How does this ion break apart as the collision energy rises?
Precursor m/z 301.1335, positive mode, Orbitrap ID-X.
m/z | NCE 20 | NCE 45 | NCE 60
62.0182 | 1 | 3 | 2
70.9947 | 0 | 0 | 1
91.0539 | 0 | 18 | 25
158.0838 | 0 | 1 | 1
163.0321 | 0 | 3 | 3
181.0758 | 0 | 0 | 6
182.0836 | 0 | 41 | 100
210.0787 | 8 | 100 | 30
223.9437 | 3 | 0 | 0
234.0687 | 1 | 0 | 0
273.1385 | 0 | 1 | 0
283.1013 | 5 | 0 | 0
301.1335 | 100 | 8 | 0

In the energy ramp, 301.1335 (C20H17N2O+) starts as the base peak and 182.0836 (C12H10N2+) ends as it.
{"adduct": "[M+H]+", "fragments": "210.0787 C13H10N2O+, 182.0836 C12H10N2+, 91.0539 C7H7+", "formula": "C20H16N2O", "smiles": "c1ccc(COc2ccc(-c3nc4ccccc4[nH]3)cc2)cc1"}
